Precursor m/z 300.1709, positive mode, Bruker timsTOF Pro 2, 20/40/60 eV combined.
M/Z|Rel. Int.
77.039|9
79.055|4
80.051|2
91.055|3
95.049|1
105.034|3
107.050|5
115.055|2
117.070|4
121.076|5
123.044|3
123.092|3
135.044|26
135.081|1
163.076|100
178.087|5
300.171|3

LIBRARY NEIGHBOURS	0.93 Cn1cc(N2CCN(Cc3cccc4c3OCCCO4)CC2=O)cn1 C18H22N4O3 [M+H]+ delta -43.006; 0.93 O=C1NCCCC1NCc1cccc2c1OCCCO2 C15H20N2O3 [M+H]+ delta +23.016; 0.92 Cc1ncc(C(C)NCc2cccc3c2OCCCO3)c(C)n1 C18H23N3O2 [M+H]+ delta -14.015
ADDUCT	[M+H]+
FORMULA	C17H21N3O2
DIAGNOSTIC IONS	91.055 = benzyl/tropylium; 77.039 = phenyl
SMILES	Cc1ncc(CNCc2cccc3c2OCCCO3)c(C)n1
NAME	[(3,4-dihydro-2H-1,5-benzodioxepin-6-yl)methyl][(2,4-dimethylpyrimidin-5-yl)methyl]amine
